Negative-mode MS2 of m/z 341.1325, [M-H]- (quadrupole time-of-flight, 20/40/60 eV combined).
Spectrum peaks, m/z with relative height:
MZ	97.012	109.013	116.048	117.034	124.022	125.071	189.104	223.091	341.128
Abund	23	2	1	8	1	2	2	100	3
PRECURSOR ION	C19H21N2O2S-
FORMULA	C19H22N2O2S
GROUPS	amide, benzene ring, pyrrolidine, thiophene
SMILES	Cc1ccc(CNC(=O)C2CCCN2C(=O)Cc2ccccc2)s1
